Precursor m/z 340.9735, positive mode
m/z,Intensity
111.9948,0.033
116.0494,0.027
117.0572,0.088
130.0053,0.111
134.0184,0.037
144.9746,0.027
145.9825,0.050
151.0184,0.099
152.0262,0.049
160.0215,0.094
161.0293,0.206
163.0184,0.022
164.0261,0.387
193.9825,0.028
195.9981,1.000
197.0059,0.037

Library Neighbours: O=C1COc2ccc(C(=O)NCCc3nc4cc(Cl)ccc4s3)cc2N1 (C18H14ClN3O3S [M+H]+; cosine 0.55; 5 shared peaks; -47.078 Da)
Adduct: [M+H]+
Candidate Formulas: C14H10Cl2N2S2 (-0.1 ppm), C14HClF4N2O2 (-0.1 ppm), C11H2ClF5N2O3 (-3.5 ppm); 52 CHNOPSFCl formulas within 5 ppm
Formula: C14H10Cl2N2S2
Groups: thioether, pyridine, aryl chloride, alkyne
Smiles: Clc1ccc(SCC#CCSc2ccc(Cl)cn2)nc1
Instrument: Orbitrap ID-X
Collision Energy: NCE 60%
